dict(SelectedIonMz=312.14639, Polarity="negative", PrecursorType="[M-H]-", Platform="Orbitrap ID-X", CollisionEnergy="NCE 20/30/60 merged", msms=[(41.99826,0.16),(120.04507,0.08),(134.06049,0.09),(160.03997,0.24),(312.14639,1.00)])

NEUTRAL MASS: 313.1539
FORMULA: C16H19N5O2
DIAGNOSTIC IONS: 41.99826 = cyanate
SMILES: CN(C)c1ccnc(CNC(=O)CNC(=O)c2ccccc2)n1
